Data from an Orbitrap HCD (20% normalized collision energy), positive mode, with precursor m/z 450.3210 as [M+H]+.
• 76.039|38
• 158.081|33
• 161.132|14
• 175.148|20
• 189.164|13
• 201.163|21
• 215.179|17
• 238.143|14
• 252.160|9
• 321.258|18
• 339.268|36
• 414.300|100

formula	C26H43NO5
fragments	414.300 C26H40NO3+; 339.268 C24H35O+; 321.258 C24H33+; 215.179 C16H23+; 201.163 C15H21+; 175.148 C13H19+; 158.081 C7H12NO3+; 76.039 C2H6NO2+
class	Lipids and lipid-like molecules > Steroids and steroid derivatives > Bile acids, alcohols and derivatives
np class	Terpenoids; Steroids
smiles	CC(CCC(=O)NCC(=O)O)C1CCC2C3C(O)CC4CC(O)CCC4(C)C3CCC12C
